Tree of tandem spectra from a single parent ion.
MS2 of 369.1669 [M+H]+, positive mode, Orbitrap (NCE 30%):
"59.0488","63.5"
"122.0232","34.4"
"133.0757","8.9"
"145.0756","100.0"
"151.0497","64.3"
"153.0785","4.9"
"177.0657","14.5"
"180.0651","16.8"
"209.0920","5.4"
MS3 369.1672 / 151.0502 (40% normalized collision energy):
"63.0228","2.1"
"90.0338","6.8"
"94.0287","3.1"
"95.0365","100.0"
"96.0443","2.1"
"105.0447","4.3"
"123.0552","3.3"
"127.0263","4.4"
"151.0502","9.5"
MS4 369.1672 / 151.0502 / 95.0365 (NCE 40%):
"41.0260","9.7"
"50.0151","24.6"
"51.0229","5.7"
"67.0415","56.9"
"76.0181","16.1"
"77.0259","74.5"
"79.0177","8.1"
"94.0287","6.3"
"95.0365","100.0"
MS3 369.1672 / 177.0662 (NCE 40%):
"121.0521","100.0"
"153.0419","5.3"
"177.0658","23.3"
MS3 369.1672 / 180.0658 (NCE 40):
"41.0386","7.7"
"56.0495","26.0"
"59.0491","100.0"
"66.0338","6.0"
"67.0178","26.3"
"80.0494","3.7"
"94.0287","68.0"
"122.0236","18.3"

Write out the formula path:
C18H21N6O3+, minus C11H14N4O gives C7H7N2O2+, minus C2H2NO gives C5H5NO+
C18H21N6O3+, minus C9H12N4O gives C9H9N2O2+
C18H21N6O3+, minus C9H11N5 gives C9H10NO3+
1. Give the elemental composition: C18H20N6O3
2. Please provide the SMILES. COCCOc1cc(C(=O)NCc2nnnn2-c2ccc(C)cc2)ccn1
